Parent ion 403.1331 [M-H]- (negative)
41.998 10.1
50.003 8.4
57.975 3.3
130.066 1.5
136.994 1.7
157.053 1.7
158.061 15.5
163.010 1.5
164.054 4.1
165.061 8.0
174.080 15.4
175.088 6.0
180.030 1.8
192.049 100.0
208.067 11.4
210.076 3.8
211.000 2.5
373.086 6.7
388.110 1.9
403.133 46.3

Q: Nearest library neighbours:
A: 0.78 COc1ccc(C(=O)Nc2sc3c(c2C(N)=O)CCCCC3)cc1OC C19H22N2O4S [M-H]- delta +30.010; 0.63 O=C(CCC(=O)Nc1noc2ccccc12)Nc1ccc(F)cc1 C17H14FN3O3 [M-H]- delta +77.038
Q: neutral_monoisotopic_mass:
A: 404.1406
Q: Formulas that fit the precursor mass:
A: C20H24N2O5S (-0.5 ppm), C17H22F2N2O7 (+2.2 ppm), C13H21FN8O4S (+3.3 ppm), C17H22F6O4 (-4.6 ppm); 83 CHNOPSFCl formulas within 5 ppm
Q: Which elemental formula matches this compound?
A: C20H24N2O5S
Q: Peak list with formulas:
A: 373.086 C18H17N2O5S-; 210.076 C10H12NO4-; 208.067 C10H12N2OS-; 192.049 C10H10NOS-; 165.061 C9H11NS-; 164.054 C9H10NS-; 41.998 CNO-
Q: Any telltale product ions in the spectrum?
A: 41.998 = cyanate
Q: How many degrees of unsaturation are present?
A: 10
Q: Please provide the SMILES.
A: COc1cc(C(=O)Nc2sc3c(c2C(N)=O)CCCCC3)cc(OC)c1OC
Q: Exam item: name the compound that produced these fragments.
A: 2-[(3,4,5-trimethoxybenzoyl)amino]-5,6,7,8-tetrahydro-4H-cyclohepta[b]thiophene-3-carboxamide
Q: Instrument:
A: Orbitrap ID-X, MSn scans merged into one pseudo-MS2
Q: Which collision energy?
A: stepped or merged NCE 20/40/45/60
